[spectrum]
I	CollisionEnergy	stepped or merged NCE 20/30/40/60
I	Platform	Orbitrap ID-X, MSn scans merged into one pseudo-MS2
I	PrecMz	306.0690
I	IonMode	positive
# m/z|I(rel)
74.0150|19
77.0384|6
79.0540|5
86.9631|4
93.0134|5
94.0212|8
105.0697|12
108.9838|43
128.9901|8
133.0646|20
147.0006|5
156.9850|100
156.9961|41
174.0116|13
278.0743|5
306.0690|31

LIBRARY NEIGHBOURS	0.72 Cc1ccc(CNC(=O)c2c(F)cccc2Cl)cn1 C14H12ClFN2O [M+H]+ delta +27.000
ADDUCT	[M+H-H2O]+
NEUTRAL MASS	323.0724
CANDIDATE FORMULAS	C16H15ClFNO3 (-0.5 ppm), C7H17ClF2N5O3P (-0.8 ppm), C9H14F5N3O2S (-1.2 ppm), C10H13N9S2 (-3.9 ppm), C8H12F2N7O3P (+4.8 ppm); 35 CHNOPSFCl formulas within 5 ppm
FORMULA	C16H15ClFNO3
GROUPS	amide; alcohol; benzene ring; furan; aryl fluoride; aryl chloride
SMILES	O=C(NCC1(O)CCCc2occc21)c1c(F)cccc1Cl
